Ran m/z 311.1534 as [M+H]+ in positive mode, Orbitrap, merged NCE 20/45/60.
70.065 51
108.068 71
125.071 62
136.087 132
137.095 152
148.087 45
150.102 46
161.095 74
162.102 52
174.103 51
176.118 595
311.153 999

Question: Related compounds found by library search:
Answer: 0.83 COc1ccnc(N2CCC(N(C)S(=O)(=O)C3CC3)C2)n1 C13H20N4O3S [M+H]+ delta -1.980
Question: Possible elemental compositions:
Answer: C13H24ClFN2O3 (+0.6 ppm), C14H22N4O2S (-0.7 ppm), C9H23ClN8S (+2.0 ppm), C11H20F2N4O4 (+2.8 ppm); 14 CHNOPSFCl formulas within 5 ppm
Question: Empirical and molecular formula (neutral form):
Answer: C14H22N4O2S
Question: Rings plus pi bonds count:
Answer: 6
Question: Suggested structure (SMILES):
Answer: Cc1cc(C)nc(N2CCC(N(C)S(=O)(=O)C3CC3)C2)n1
